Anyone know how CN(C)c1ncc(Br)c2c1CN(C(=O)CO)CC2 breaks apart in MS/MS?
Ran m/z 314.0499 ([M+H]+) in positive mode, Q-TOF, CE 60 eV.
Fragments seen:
(90.0476 28)
(105.0580 28)
(117.0576 66)
(132.0694 28)
(133.0770 23)
(145.0765 46)
(146.0836 43)
(176.1188 100)
Collision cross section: 161.3
